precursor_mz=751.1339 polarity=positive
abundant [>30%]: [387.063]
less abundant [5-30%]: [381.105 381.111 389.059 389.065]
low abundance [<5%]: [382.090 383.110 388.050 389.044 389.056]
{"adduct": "[2M+Na]+", "formula": "C14H18F2N2O3S2", "precursor_ion": "C28H36F4N4NaO6S4+", "instrument": "Bruker timsTOF Pro 2", "collision_energy": "20 eV", "ccs": "259.5"}
